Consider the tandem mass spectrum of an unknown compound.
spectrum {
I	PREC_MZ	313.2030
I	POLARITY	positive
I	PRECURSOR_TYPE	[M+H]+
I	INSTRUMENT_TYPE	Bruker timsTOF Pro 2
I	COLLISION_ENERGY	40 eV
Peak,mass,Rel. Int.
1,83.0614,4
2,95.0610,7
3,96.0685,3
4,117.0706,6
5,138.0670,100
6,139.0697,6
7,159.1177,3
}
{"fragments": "159.1177 C12H15+; 138.0670 C6H8N3O+; 117.0706 C9H9+; 96.0685 C5H8N2+; 95.0610 C5H7N2+; 83.0614 C4H7N2+", "formula": "C18H24N4O", "rdbe": "9", "groups": "urea, benzene ring, pyrrolidine, imidazole", "smiles": "Cn1cncc1CNC(=O)N1CC(C)(C)CC1c1ccccc1"}
